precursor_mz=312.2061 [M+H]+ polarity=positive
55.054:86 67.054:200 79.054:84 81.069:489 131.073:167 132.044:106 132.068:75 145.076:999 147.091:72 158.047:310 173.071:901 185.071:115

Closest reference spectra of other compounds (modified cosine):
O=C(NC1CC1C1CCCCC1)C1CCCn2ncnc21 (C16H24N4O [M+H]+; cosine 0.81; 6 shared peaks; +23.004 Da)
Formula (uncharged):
C19H25N3O
Q: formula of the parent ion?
C19H26N3O+
Canonical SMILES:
Cn1ccc2ccc(NC(=O)N3CC4CCCCCCC43)cc21
Instrument:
Orbitrap ID-X
Which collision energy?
NCE 60%
